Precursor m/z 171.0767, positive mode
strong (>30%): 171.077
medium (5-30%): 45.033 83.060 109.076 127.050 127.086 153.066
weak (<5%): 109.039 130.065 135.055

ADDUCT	[M+H]+
CANDIDATE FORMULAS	C7H10N2O3 (+1.7 ppm), C5H12F2N2S (+2.9 ppm)
FORMULA	C7H10N2O3
FRAGMENTS	153.066 C7H9N2O2+, 127.050 C5H7N2O2+, 109.076 C6H9N2+
INSTRUMENT	Orbitrap ID-X
COLLISION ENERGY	NCE 20
